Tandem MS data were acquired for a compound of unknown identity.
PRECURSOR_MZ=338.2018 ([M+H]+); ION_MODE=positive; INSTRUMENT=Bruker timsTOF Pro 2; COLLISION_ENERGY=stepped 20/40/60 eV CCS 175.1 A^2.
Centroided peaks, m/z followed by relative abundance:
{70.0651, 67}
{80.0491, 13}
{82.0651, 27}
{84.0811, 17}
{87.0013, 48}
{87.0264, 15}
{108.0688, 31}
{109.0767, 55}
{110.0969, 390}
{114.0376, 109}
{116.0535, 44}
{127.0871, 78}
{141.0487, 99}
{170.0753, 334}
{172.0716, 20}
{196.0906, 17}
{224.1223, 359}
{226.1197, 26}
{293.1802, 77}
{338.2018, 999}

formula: C16H27N5OS
smiles: CC(C)(C)c1nsc(N2CCC(N3CCCC3C(N)=O)CC2)n1
